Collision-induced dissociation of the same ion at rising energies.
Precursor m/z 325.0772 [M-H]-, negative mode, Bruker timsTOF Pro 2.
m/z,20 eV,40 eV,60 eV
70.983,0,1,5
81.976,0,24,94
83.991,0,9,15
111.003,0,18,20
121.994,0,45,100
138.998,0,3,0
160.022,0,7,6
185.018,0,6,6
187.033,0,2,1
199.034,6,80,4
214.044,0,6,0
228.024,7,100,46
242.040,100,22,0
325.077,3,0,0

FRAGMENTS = 242.040 C12H8N3OS-; 228.024 C11H6N3OS-
FORMULA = C16H14N4O2S
SMILES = C=CCNC(=O)Cn1cnc2c(-c3ccccc3)nsc2c1=O
